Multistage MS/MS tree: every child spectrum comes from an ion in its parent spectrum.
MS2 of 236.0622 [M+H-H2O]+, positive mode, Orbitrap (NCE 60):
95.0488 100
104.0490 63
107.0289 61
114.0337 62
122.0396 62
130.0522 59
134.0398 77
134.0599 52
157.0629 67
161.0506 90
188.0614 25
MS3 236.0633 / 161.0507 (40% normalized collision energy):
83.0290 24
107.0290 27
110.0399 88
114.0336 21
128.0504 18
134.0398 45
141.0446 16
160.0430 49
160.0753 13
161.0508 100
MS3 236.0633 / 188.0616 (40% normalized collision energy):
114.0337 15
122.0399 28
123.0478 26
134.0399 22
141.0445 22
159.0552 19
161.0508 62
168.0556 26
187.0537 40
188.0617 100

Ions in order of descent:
C11H8F2N3O+, minus CHFO gives C10H7FN3+
1. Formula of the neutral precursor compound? C11H9F2N3O2
2. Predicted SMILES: O=C(O)c1cnn2c(C(F)F)cc(C3CC3)nc12
